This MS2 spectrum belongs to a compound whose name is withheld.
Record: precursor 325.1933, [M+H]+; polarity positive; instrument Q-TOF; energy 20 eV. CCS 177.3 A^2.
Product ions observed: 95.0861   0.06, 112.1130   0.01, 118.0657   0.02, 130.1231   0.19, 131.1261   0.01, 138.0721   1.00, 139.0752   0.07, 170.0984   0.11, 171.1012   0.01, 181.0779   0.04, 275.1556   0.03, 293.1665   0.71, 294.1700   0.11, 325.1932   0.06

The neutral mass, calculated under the [M+H]+ assumption, is 325.1933 - 1.0073 = 324.1860 Da.
Candidates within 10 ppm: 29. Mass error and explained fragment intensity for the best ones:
C17H25FN2O3 +3.4 ppm, 94%
C17H28N2O2S -3.5 ppm, 57%
C12H28N4O4S +8.9 ppm, 87%
The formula C17H25FN2O3 best accounts for the observed fragments, at +3.4 ppm and RDBE 6.
Proposed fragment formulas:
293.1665 C16H22FN2O2+, loss of methanol (CH4O)
181.0779 C9H10FN2O+, loss of C8H16O2
170.0984 C9H13FNO+, loss of C8H13NO2
138.0721 C8H9FN+, loss of C9H17NO3
130.1231 C7H16NO+, loss of C10H10FNO2
95.0861 C7H11+, loss of C10H15FN2O3
Fragmentation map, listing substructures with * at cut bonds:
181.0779 *NC(=O)NCC(*)c1ccc(F)cc1
170.0984 *NCC(OC)c1ccc(F)cc1
138.0721 *NCC(*)c1ccc(F)cc1
130.1231 *NC1CCCCC1CO
What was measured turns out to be COC(CNC(=O)NC1CCCCC1CO)c1ccc(F)cc1, i.e. C17H25FN2O3.
Mirror-image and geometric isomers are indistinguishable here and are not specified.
